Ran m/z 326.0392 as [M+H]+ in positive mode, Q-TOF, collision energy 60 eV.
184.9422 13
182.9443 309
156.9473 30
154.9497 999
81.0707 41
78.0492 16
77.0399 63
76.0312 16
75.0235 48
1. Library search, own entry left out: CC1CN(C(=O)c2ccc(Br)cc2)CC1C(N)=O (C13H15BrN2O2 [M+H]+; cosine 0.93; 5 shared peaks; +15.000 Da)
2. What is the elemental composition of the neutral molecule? C14H16BrNO3
3. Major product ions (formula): 182.9443 C7H4BrO+, 154.9497 C6H4Br+, 81.0707 C6H9+, 77.0399 C6H5+, 75.0235 C6H3+
4. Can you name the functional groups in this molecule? carboxylic acid; amide; benzene ring; aryl bromide
5. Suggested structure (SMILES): C1(C(=O)O)CCC(NC(=O)c2ccccc2Br)CC1
